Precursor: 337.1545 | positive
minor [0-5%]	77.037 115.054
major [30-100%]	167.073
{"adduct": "[M+H-NH3]+", "formula": "C20H23N3O3", "groups": "amide; methoxy; aniline nitrogen; benzene ring; pyrrolidine", "smiles": "COCC1(C(N)=O)CCCN1C(=O)c1cccc(Nc2ccccc2)c1", "instrument": "Bruker timsTOF Pro 2", "collision_energy": "60 eV", "ccs": "185.2"}
